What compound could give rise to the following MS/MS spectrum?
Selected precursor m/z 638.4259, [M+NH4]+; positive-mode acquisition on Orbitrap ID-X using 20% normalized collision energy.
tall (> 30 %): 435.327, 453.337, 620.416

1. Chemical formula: C35H56O9
2. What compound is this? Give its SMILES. CC1CC2OC3(OC2C(C)(C)O)C1C1(C)CCC24CC25CCC(OC2OCC(O)C(O)C2O)C(C)(C)C5CCC4C1(C)C3O
3. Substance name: Cimigenol 3-O-beta-D-xylopyranoside
4. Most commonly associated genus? Actaea
